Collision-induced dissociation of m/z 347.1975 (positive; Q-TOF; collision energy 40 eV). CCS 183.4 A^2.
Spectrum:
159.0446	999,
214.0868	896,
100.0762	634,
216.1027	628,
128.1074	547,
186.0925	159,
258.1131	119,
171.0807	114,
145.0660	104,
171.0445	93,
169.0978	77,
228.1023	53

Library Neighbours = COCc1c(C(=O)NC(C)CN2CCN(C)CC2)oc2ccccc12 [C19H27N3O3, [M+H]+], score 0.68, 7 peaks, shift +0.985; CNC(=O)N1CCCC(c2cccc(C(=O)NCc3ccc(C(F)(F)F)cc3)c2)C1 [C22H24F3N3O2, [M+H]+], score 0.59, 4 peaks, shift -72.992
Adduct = [M+H]+
Neutral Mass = 346.1893
Formula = C19H26N2O4
Fragments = 258.1131 C15H16NO3+; 216.1027 C13H14NO2+; 214.0868 C13H12NO2+; 186.0925 C12H12NO+; 159.0446 C10H7O2+; 145.0660 C10H9O+; 128.1074 C7H14NO+; 100.0762 C5H10NO+
Groups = amide, tertiary amine, benzene ring, morpholine, furan
Smiles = CCOCc1c(C(=O)NC(C)CN2CCOCC2)oc2ccccc12
